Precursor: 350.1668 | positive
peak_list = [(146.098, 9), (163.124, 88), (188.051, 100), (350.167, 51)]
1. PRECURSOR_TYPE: [M+H]+
2. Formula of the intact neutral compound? C21H20FN3O
3. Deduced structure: NC1CN(C(=O)c2c[nH]cc2-c2ccc(F)cc2)CC1c1ccccc1
4. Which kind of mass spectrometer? Bruker timsTOF Pro 2
5. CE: 20 eV
6. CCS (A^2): 185.1
